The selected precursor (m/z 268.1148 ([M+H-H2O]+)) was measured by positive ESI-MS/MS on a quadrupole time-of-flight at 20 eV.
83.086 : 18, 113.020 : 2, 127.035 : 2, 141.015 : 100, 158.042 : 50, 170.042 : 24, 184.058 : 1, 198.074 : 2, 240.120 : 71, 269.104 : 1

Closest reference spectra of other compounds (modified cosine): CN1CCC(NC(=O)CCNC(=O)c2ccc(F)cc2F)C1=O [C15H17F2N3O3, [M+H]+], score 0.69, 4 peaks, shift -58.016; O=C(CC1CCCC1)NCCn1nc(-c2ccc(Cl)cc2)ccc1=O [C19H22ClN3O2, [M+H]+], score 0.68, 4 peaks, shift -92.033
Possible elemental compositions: C14H17F2NO3 (+1.5 ppm), C9H18ClF2N5O (+4.5 ppm), C7H20FN7S2 (-8.7 ppm); 24 CHNOPSFCl formulas within 10 ppm
State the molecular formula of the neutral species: C14H17F2NO3
Elucidated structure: CCC(CC)(CNC(=O)c1cc(F)cc(F)c1)C(=O)O
What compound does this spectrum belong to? 2-{[(3,5-difluorophenyl)formamido]methyl}-2-ethylbutanoic acid
